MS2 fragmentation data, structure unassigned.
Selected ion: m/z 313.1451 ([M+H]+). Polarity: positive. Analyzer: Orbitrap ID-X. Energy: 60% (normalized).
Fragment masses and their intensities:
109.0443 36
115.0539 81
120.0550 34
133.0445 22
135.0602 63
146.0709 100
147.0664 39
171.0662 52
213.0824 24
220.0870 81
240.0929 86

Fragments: 171.0662 C9H7N4+; 147.0664 C7H7N4+; 135.0602 C9H8F+; 115.0539 C9H7+; 109.0443 C7H6F+
Diagnostic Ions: 109.0443 = fluorobenzyl
Formula: C17H17FN4O
Rdbe: 11
Name: N-[2-(2-Fluorophenyl)-2-methoxypropyl]pyrido[2,3-d]pyrimidin-4-amine
Smiles: COC(C)(CNc1ncnc2ncccc12)c1ccccc1F
